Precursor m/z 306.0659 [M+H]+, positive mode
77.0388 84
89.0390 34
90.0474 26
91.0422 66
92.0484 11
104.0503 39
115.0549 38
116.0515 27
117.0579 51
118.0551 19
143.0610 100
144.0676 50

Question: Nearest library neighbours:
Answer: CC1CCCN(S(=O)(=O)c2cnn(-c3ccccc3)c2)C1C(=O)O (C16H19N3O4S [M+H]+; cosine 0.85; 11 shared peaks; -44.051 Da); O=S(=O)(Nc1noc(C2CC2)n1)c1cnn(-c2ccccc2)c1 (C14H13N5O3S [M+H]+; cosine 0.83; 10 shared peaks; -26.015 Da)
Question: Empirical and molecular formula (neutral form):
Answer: C12H11N5O3S
Question: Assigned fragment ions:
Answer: 143.0610 C9H7N2+, 77.0388 C6H5+
Question: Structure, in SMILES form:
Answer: Cc1nc(NS(=O)(=O)c2cnn(-c3ccccc3)c2)no1
Question: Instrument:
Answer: Bruker timsTOF Pro 2
Question: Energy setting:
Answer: 60 eV
Question: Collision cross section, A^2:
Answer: 170.5
